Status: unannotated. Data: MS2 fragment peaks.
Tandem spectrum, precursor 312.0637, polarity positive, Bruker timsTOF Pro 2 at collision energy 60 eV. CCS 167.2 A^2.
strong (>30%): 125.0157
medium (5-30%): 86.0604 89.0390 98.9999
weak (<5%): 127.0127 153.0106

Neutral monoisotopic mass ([M+H]+): 312.0637 - 1.0073 = 311.0564 Da
Mass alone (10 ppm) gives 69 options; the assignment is C14H14ClNO5, error +1.2 ppm, RDBE 8.
Breaking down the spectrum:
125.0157 C7H6Cl+, loss of C7H9NO5; chlorobenzyl
98.9999 C5H4Cl+, loss of C9H11NO5
89.0390 C7H5+, loss of C7H10ClNO5
86.0604 C4H8NO+, loss of C10H7ClO4
Annotation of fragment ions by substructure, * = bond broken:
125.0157 *Cc1cc(Cl)ccc1*
86.0604 *C1COCCN1*
What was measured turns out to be O=C(O)C1COCCN1C(=O)C1Cc2cc(Cl)ccc2O1, i.e. C14H14ClNO5.
